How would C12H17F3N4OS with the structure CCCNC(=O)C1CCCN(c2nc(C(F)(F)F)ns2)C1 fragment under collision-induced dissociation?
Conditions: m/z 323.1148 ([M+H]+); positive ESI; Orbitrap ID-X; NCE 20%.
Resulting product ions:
mz,intensity,formula
60.0807,18,C3H10N+
94.0652,4,C6H8N+
236.0468,4,C8H9F3N3S+
263.0572,23,C9H10F3N4S+
264.0413,100,C9H9F3N3OS+
305.1044,15,C12H16F3N4S+
323.1147,94,C12H18F3N4OS+
